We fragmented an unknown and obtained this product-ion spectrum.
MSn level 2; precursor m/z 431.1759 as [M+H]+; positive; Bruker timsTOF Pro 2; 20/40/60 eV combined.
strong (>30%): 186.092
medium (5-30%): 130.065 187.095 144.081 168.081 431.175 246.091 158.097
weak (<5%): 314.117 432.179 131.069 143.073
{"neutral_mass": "430.1675", "precursor_ion": "C21H27N4O4S+", "diagnostic_ions": "130.065 = indolylmethyl (quinolinium)", "formula": "C21H26N4O4S", "rdbe": "11", "smiles": "Cc1noc(C)c1S(=O)(=O)N1CCN(C(=O)CCCc2c[nH]c3ccccc23)CC1"}
